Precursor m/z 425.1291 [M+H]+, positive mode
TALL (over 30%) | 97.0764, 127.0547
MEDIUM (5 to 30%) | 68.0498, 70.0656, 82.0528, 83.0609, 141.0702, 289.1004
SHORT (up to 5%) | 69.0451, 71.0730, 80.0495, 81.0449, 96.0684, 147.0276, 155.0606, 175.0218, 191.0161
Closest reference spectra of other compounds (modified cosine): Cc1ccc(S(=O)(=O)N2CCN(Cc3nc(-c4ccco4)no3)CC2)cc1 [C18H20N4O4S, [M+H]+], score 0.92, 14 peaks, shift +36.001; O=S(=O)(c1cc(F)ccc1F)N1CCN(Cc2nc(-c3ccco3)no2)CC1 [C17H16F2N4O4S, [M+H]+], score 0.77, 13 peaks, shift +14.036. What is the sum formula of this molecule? C21H20N4O4S. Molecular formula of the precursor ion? C21H21N4O4S+. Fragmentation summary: 127.0547 C10H7+, 97.0764 C5H9N2+, 83.0609 C4H7N2+. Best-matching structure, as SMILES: O=S(=O)(c1ccc2ccccc2c1)N1CCN(Cc2nc(-c3ccco3)no2)CC1. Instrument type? Bruker timsTOF Pro 2. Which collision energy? 60 eV. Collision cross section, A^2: 205.0.
